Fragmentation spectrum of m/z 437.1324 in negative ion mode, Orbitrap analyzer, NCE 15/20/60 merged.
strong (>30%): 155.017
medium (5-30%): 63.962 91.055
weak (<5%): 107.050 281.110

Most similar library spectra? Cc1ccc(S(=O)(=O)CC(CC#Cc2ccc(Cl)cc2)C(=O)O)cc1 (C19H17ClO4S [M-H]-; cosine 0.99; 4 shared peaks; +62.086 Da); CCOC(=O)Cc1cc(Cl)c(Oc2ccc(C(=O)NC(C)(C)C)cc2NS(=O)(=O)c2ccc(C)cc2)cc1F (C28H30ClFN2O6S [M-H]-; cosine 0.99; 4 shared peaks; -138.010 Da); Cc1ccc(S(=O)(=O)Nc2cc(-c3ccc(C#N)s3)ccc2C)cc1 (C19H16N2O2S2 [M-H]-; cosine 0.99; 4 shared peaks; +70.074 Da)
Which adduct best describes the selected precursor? [M-H]-
What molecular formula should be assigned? C24H23FN2O3S
Product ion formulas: 155.017 C7H7O2S-, 91.055 C7H7-, 63.962 O2S-
Enter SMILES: Cc1ccc(S(=O)(=O)N2CCCc3cc(NC(=O)Cc4ccc(F)cc4)ccc32)cc1
